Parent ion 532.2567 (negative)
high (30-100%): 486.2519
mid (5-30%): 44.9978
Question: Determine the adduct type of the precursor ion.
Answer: [M+HCOO]-
Question: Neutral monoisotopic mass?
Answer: 487.2583
Question: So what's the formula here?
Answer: C28H33N5O3
Question: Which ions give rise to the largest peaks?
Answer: 486.2519 C28H32N5O3-
Question: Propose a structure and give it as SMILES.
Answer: c1c(-c2ccccc2)c2ncnc(N(CC)CC)c2n1CC(=O)NCCc1ccc(OC)c(OC)c1
Question: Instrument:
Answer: Orbitrap ID-X
Question: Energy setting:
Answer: NCE 20%
